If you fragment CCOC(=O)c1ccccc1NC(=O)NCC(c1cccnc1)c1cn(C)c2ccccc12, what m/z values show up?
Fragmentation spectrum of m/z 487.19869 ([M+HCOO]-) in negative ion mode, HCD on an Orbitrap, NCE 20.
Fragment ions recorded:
44.99766 21
161.03476 100
395.15064 21
441.19269 3
